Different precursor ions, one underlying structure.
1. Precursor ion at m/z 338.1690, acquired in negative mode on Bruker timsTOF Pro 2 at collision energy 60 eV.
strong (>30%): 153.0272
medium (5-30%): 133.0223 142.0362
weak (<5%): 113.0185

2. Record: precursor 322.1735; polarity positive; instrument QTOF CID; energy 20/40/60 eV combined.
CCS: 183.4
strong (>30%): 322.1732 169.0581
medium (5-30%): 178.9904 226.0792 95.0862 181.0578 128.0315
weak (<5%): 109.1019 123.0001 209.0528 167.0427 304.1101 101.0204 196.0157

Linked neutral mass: 339.1763 from 338.1690 as [M-H]-; 339.1768 from 322.1735 as [M+H-H2O]+
Question: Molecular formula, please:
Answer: C17H23F2N3O2
Question: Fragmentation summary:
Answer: from the [M-H]- precursor, 153.0272 C7H3F2N2-, 142.0362 C6H4F2N2-
Question: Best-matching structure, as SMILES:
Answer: CC(=O)Nc1cc(F)c(F)cc1NCC(=O)NC1CCC(C)CC1
